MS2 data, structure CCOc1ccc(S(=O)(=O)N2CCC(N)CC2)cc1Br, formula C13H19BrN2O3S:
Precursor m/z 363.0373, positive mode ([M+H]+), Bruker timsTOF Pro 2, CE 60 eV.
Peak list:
peak_mz <- c(78.0470, 79.0176, 91.0544, 92.0255, 92.0669, 107.0125, 116.9328, 119.0495, 119.0578, 120.0566, 132.9291, 142.9494, 154.9497, 158.9448, 169.9365, 170.9439, 186.9390, 188.9523, 198.9756, 198.9814)
int <- c(7, 7, 95, 20, 4, 7, 11, 13, 6, 34, 7, 100, 15, 4, 5, 13, 68, 4, 24, 4)
